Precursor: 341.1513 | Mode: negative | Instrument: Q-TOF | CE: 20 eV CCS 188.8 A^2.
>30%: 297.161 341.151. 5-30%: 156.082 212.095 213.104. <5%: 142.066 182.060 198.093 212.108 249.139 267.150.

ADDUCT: [M-H]-
NEUTRAL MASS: 342.1580
FRAGMENTS: 297.161 C18H21N2O2-, 249.139 C17H17N2-, 213.104 C13H13N2O-, 156.082 C11H10N-, 142.066 C10H8N-
FORMULA: C19H22N2O4
GROUPS: carboxylic acid; amide; benzene ring
SMILES: OC(=O)CN(C(=O)c1ccc(-c2ccccc2)n1C)C1CCOCC1
